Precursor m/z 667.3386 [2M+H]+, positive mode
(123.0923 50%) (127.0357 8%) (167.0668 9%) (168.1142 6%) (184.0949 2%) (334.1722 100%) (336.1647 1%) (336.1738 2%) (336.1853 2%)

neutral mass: 333.1653
formula: C18H21F2N3O
smiles: Cc1n[nH]c(C)c1C(C)C(=O)NCC1(c2c(F)cccc2F)CC1
instrument: Bruker timsTOF Pro 2
collision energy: 60 eV
ccs: 256.0
